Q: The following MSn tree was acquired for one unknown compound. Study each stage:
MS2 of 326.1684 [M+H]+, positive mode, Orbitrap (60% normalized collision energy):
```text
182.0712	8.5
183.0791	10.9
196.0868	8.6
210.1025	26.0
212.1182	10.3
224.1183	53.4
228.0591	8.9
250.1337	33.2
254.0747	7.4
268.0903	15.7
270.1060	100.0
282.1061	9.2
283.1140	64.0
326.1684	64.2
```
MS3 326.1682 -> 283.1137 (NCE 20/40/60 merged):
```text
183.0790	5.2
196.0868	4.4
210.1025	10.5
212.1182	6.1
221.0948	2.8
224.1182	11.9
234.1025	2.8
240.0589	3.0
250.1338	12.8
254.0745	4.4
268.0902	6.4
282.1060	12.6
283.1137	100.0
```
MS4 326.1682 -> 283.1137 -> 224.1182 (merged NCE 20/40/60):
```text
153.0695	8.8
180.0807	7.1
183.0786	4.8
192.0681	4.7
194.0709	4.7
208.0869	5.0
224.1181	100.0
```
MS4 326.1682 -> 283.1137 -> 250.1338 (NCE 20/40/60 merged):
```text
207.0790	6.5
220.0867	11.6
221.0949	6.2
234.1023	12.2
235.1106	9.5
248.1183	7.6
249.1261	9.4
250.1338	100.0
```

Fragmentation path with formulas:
C19H24N3S+ -(C3H7)-> C16H17N3S+ -(HS)-> C16H16N3+
- Predicted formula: C19H23N3S
- Candidate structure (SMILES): CCCCc1ccc(-c2c(C#N)c(N)nc3c2CCCCC3)s1
